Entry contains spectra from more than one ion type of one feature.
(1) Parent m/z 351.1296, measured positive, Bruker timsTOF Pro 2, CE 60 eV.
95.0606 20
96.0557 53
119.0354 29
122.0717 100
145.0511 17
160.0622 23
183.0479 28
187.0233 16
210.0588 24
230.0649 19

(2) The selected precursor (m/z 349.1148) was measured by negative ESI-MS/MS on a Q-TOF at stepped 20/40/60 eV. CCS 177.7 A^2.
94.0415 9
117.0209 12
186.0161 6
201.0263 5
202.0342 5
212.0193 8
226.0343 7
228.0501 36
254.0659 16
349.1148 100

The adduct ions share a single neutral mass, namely 350.1223 from 351.1296 as [M+H]+, 350.1221 from 349.1148 as [M-H]-.
Q: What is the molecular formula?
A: C14H13F3N8
Q: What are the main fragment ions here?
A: from the [M-H]- precursor, 254.0659 C10H7F3N5-, 228.0501 C8H5F3N5-, 212.0193 C7HF3N5-, 117.0209 C5HN4-, 94.0415 C4H4N3-
Q: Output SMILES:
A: FC(F)(F)c1nc(N2CCN(c3cccnn3)CC2)c2nc[nH]c2n1
